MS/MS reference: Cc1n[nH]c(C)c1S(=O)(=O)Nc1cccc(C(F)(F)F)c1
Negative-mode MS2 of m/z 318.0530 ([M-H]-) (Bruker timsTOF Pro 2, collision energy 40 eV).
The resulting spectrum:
95.0619 999 C5H7N2-
159.0302 727
160.0375 259 C7H5F3N-
158.0188 193
94.0540 161 C5H6N2-
318.0529 45 C12H11F3N3O2S-
110.0477 35
Collision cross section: 162.7
